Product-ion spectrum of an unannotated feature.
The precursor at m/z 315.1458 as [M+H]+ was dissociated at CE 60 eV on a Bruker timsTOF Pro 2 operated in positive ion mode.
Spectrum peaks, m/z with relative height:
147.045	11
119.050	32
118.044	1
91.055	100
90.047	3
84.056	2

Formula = C16H18N4O3
Smiles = Cn1ncnc1C1COCCN1C(=O)c1ccc2c(c1)COC2
